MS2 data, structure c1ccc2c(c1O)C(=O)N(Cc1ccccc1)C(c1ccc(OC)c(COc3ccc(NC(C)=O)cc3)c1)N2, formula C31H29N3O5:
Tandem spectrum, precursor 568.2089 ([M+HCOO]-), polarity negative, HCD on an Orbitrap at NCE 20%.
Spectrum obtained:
149.048 ... 29 <C8H7NO2->
490.175 ... 28 <C30H24N3O4->
522.202 ... 100 <C31H28N3O5->
